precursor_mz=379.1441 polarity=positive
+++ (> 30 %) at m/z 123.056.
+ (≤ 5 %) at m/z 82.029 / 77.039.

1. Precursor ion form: [M+H]+
2. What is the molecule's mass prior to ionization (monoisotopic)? 378.1362
3. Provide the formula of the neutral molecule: C17H22N4O4S
4. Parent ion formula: C17H23N4O4S+
5. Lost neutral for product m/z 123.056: C11H16N2O3S
6. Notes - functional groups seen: amide; methoxy; sulfonamide; benzene ring; piperazine; pyrazole
7. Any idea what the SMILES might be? COc1ccc(S(=O)(=O)N2CCN(C(=O)c3cnn(C)c3C)CC2)cc1
8. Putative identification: 1-(1,5-dimethyl-1H-pyrazole-4-carbonyl)-4-(4-methoxybenzenesulfonyl)piperazine
9. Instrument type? Bruker timsTOF Pro 2
10. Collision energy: 60 eV
11. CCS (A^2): 188.7
